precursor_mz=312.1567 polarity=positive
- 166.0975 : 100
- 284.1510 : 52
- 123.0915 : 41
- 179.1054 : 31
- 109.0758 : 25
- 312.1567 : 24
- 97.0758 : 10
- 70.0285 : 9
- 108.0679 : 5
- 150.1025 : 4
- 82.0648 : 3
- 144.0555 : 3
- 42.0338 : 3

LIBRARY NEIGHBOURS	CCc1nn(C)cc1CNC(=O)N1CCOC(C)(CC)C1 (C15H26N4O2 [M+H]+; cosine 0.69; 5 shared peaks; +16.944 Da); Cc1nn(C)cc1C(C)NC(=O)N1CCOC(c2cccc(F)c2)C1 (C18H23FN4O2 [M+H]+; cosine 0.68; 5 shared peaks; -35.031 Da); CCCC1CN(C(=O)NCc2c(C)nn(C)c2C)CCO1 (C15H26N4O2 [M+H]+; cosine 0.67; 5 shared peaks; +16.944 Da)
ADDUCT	[M+H]+
NEUTRAL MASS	311.1495
FORMULA	C15H17N7O
GROUPS	amide, benzene ring, pyrazole
SMILES	Cc1cc(C)n(CCNC(=O)c2nnn(-c3ccccc3)n2)n1
INSTRUMENT	Orbitrap ID-X
COLLISION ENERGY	NCE 15/20/30/60 merged
